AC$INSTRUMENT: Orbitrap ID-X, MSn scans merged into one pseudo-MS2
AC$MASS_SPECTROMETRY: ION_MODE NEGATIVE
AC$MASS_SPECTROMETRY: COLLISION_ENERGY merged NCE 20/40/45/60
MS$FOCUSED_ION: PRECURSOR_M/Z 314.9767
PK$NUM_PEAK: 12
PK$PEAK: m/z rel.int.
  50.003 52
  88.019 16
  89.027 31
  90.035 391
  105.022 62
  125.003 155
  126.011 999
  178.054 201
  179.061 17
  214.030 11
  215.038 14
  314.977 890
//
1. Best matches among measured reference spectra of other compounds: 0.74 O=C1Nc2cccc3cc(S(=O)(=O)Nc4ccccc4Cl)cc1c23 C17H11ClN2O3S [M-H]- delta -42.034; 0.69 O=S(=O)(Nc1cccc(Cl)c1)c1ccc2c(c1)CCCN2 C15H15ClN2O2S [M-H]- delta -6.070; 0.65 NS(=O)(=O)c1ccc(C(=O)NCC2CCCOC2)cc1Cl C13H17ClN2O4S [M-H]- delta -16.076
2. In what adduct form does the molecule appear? [M-H]-
3. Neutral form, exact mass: 315.9840
4. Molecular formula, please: C12H10Cl2N2O2S
5. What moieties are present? aniline nitrogen, sulfonamide, benzene ring, aryl chloride
6. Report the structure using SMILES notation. Nc1cc(S(=O)(=O)Nc2ccccc2Cl)ccc1Cl
